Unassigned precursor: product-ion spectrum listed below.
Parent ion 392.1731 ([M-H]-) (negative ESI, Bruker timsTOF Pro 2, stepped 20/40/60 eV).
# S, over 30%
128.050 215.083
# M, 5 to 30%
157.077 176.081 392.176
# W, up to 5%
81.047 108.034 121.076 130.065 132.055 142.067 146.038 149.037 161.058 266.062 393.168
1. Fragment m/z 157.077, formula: C10H9N2-
2. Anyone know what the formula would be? C21H23N5O3
3. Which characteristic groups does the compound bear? amide; lactam; benzene ring; pyridine; morpholine; pyrazole
4. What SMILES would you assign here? CCN1C(=O)COC(C(=O)NCc2cnc3ccccc3c2)C1c1cnn(C)c1
